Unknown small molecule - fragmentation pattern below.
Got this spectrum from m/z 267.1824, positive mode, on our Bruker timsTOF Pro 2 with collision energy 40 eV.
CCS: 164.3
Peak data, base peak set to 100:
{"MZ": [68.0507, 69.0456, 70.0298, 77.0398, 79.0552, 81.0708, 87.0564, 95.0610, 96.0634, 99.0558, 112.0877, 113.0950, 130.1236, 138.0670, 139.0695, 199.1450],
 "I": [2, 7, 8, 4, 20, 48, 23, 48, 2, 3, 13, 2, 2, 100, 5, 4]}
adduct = [M+H]+
formula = C13H22N4O2
smiles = COCC1(CNC(=O)NCCn2cccn2)CCC1
